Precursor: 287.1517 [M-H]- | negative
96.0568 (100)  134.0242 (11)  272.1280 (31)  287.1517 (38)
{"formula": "C15H20N4O2", "fragments": "272.1280 C14H16N4O2-, 134.0242 C7H4NO2-, 96.0568 C4H6N3-", "rdbe": "8", "groups": "amide; methoxy; benzene ring", "smiles": "COc1ccc(NC(=O)C(C)Cn2nc(C)nc2C)cc1", "name": "3-(3,5-dimethyl-1H-1,2,4-triazol-1-yl)-N-(4-methoxyphenyl)-2-methylpropanamide", "instrument": "Bruker timsTOF Pro 2", "collision_energy": "20 eV", "ccs": "175.4"}
